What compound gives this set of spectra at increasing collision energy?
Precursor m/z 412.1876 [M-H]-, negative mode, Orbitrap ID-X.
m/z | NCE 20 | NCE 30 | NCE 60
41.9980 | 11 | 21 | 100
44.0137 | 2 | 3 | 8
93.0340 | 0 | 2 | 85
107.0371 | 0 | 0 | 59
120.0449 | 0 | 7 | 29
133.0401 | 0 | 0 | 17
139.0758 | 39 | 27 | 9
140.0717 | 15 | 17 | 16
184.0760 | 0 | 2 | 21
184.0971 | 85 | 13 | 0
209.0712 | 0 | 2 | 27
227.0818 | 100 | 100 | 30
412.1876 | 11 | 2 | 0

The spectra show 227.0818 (C13H11N2O2-) as the strongest signal at low energy, with 41.9980 (CNO-) taking its place at high energy.
1. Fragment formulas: 227.0818 C13H11N2O2-, 209.0712 C13H9N2O-, 184.0971 C9H14NO3-, 184.0760 C12H10NO-, 140.0717 C7H10NO2-, 139.0758 C8H11O2-, 133.0401 C7H5N2O-, 120.0449 C7H6NO-
2. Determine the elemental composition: C22H27N3O5
3. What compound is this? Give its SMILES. NC(=O)c1ccccc1Oc1ccc(NC(=O)NC(CCO)C2CCOCC2)cc1
